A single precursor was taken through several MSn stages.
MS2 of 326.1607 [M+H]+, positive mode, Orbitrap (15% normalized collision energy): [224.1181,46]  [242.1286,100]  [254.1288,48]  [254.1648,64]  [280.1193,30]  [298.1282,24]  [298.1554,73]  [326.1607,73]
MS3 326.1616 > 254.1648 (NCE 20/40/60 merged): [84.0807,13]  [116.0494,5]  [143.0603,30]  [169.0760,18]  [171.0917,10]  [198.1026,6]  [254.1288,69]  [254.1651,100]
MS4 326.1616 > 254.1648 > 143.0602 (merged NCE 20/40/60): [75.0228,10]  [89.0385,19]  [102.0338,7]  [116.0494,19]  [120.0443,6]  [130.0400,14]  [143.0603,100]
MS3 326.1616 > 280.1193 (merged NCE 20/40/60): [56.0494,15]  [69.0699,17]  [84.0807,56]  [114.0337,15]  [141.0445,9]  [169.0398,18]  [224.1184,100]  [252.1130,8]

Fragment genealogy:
C17H20N5O2+ -(C2H6O)-> C15H14N5O+
Provide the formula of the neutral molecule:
C17H19N5O2
Which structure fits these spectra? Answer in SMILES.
CCOC(=O)c1nnn2c1nc(N1CCCCC1)c1ccccc12
